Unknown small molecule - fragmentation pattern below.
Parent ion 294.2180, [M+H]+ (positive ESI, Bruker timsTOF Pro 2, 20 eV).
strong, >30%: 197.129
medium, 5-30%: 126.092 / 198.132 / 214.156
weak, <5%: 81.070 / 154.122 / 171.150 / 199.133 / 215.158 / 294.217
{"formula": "C16H27N3O2", "smiles": "O=C(NC1C=CCCC1)N1CCC(CC(=O)N(C)C)CC1"}
